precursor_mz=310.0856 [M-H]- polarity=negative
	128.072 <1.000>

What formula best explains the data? C15H18ClNO4. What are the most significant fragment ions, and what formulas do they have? 128.072 C6H10NO2-. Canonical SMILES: COc1ccc(Cl)cc1CC(=O)N1CCCCC1C(=O)O. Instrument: Bruker timsTOF Pro 2. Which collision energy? 40 eV. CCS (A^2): 172.4.
